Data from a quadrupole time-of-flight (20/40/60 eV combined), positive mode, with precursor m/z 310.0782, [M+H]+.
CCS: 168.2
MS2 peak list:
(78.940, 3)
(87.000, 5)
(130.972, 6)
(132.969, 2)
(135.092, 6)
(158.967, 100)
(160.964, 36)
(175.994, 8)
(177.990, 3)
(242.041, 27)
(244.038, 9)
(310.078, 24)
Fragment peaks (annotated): 242.041 C11H13ClNOS+; 175.994 C6H7ClNOS+; 158.967 C6H4ClOS+; 135.092 C8H11N2+; 130.972 C5H4ClS+
Formula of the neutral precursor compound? C14H16ClN3OS
From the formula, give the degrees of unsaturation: 8
Candidate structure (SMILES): Cc1csc(C(=O)NC2CC(Cn3cccn3)C2)c1Cl
Name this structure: 3-chloro-4-methyl-N-[(1s,3s)-3-[(1H-pyrazol-1-yl)methyl]cyclobutyl]thiophene-2-carboxamide
